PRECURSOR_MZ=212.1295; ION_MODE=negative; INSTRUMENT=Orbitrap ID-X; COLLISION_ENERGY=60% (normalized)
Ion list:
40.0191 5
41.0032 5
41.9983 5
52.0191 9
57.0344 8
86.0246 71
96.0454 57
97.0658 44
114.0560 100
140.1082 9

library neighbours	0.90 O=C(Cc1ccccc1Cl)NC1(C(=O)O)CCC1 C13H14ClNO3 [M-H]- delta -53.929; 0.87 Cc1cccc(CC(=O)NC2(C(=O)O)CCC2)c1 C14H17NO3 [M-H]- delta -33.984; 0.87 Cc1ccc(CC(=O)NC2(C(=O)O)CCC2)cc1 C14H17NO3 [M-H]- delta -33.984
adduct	[M-H]-
formula	C11H19NO3
fragments	114.0560 C5H8NO2-; 96.0454 C5H6NO-; 86.0246 C3H4NO2-
diagnostic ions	41.9983 = cyanate
smiles	CC(C)(C)CC(=O)NC1(C(=O)O)CCC1
